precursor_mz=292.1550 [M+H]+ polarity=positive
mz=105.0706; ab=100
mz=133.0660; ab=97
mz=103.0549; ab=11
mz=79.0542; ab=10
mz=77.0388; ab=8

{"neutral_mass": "291.1471", "formula": "C16H21NO4", "smiles": "Cc1cccc(C(=O)N(CC(=O)O)C2CCOCC2)c1C", "instrument": "Bruker timsTOF Pro 2", "collision_energy": "40 eV", "ccs": "165.2"}
